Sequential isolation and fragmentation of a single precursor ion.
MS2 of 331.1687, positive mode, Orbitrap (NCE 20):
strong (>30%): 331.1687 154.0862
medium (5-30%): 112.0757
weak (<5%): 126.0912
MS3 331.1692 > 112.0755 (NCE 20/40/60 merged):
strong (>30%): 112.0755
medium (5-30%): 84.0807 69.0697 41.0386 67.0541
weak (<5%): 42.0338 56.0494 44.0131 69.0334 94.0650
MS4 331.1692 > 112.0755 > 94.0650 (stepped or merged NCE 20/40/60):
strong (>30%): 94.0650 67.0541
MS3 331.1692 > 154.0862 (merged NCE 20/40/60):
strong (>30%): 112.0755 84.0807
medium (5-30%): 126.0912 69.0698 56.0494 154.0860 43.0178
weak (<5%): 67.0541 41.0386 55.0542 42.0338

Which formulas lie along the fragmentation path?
C15H27N2O4S+ -(C9H17NO3S)-> C6H10NO+ -(H2O)-> C6H8N+
C15H27N2O4S+ -(C7H15NO2S)-> C8H12NO2+
Question: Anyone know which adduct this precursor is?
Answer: [M+H]+
Question: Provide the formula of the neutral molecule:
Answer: C15H26N2O4S
Question: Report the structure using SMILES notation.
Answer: CC(=O)N1CCCC(C(=O)N2CCC(C)(C)S(=O)(=O)CC2)C1
